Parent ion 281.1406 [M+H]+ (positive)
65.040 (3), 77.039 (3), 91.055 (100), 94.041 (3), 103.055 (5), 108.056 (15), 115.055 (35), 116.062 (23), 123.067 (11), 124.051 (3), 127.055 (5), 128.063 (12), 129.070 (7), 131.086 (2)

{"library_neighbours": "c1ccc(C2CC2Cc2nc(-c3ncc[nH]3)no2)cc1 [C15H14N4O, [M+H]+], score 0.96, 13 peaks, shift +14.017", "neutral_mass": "280.1324", "candidate_formulas": "C13H25FOS2 (+0.8 ppm), C8H18ClFN8 (+2.2 ppm), C16H16N4O (+3.3 ppm), C15H21ClN2O (-3.3 ppm), C13H20N4OS (-8.8 ppm); 21 CHNOPSFCl formulas within 10 ppm", "formula": "C16H16N4O", "fragments": "129.070 C10H9+, 123.067 C5H7N4+, 116.062 C9H8+, 115.055 C9H7+, 103.055 C8H7+, 91.055 C7H7+, 77.039 C6H5+", "smiles": "Cn1ccnc1-c1noc(CC2CC2c2ccccc2)n1", "instrument": "Bruker timsTOF Pro 2", "collision_energy": "60 eV"}
